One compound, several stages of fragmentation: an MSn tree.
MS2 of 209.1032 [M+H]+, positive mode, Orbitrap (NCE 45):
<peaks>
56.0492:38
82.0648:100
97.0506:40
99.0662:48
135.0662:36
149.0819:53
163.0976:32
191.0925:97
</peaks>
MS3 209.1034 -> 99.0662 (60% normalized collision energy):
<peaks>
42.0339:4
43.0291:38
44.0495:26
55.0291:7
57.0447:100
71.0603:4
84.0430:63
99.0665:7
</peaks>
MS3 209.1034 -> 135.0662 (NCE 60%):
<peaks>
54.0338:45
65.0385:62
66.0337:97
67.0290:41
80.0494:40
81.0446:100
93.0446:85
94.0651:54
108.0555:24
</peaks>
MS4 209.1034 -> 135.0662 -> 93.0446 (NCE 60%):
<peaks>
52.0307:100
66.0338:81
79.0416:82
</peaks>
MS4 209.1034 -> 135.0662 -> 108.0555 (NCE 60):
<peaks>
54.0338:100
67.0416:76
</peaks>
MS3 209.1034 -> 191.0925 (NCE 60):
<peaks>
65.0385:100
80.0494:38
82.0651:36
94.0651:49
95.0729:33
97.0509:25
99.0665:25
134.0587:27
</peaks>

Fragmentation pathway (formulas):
C9H13N4O2+ -(C6H6O2)-> C3H7N4+
C9H13N4O2+ -(C3H6O2)-> C6H7N4+ -(CH2N2)-> C5H5N2+
C9H13N4O2+ -(C3H6O2)-> C6H7N4+ -(CHN)-> C5H6N3+
C9H13N4O2+ -(H2O)-> C9H11N4O+
{"formula": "C9H12N4O2", "smiles": "CC1=C(C(=O)O)C(C)n2ncnc2N1C", "name": "4,5,7-trimethyl-4H,7H-[1,2,4]triazolo[1,5-a]pyrimidine-6-carboxylic acid"}
